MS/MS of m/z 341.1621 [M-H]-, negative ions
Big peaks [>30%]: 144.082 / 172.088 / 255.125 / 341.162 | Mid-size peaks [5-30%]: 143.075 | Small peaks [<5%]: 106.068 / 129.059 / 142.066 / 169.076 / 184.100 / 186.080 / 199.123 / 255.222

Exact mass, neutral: 342.1692
Formula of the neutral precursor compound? C18H22N4O3
Compute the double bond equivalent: 10
Connectivity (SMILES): Cc1ccc(-n2nnc(C(=O)N(CC(C)C(=O)O)C3CC3)c2C)cc1
MS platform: Bruker timsTOF Pro 2
Which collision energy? 20/40/60 eV combined
Collision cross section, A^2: 185.4
